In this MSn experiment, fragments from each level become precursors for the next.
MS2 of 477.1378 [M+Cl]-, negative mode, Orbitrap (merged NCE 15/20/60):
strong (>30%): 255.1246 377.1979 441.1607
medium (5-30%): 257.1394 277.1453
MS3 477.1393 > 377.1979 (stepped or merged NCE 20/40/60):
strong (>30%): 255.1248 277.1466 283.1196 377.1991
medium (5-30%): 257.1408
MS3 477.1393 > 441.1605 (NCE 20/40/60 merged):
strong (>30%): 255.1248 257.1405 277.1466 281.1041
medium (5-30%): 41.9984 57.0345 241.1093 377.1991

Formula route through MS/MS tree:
C19H27ClFN4O5S- -(ClHO2S)-> C19H26FN4O3-
C19H27ClFN4O5S- -(ClH)-> C19H26FN4O5S-
FORMULA: C19H27FN4O5S
SMILES: CN1c2cc(F)c(NC(=O)C3CCCN(C(=O)OC(C)(C)C)C3)cc2N(C)S1(=O)=O
